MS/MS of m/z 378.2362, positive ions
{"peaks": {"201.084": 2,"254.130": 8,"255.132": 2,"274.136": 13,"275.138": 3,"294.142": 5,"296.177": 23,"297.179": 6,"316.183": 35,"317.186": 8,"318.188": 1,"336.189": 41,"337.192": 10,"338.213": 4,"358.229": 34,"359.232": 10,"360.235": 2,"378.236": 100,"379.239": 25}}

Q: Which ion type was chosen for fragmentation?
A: [M+H]+
Q: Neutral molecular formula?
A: C21H29F2N3O
Q: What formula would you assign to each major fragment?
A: 358.229 C21H29FN3O+; 336.189 C18H24F2N3O+; 316.183 C18H23FN3O+
Q: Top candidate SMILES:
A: CC(C)c1cccc(C(C)C)c1NC(=O)c1nn(CC(C)C)cc1C(F)F
Q: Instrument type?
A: Bruker timsTOF Pro 2
Q: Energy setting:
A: 20 eV
Q: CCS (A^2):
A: 191.7
